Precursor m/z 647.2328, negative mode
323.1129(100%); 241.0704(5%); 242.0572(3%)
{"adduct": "[2M-H]-", "formula": "C15H15F3N4O", "smiles": "O=C(CC1CC1)NC(c1cccc(C(F)(F)F)c1)c1nnc[nH]1", "instrument": "Bruker timsTOF Pro 2", "collision_energy": "40 eV", "ccs": "243.4"}
